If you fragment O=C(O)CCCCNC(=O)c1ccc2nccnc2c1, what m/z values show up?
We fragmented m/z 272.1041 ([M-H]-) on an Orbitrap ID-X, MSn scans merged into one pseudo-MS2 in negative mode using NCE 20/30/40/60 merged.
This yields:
<pre>
    41.014/0.08
    41.998/0.78
    102.035/0.54
    117.046/0.80
    127.030/0.02
    129.046/1.00
    145.041/0.02
    147.056/0.12
    172.051/0.09
    173.035/0.07
    198.067/0.02
    228.114/0.47
    272.104/0.25
</pre>
